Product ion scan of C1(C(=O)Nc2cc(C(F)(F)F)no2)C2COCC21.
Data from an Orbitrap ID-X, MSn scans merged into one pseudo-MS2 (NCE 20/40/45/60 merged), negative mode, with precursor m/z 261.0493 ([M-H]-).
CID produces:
41.9983 3 CNO-
65.9980 5 C3NO-
66.0349 4 C4H4N-
68.9956 2 CF3-
72.9927 8
78.0347 3 C5H4N-
106.0297 2 C6H4NO-
108.0454 12 C6H6NO-
136.0401 9
150.0044 2 C4HF3N2O-
151.0123 5 C4H2F3N2O-
166.0504 19
261.0485 100 C10H8F3N2O3-
